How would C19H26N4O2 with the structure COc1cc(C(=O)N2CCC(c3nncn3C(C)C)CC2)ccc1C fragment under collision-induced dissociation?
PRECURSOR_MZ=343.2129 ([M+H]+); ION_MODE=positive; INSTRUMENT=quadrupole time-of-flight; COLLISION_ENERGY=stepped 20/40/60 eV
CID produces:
{m/z 77.040 (59)[C6H5+] m/z 91.055 (266)[C7H7+] m/z 106.042 (36) m/z 121.066 (186)[C8H9O+] m/z 149.061 (1000)[C9H9O2+] m/z 193.146 (27)[C10H17N4+] m/z 301.167 (82)[C16H21N4O2+] m/z 343.214 (831)[C19H27N4O2+]}
Collision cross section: 185.9
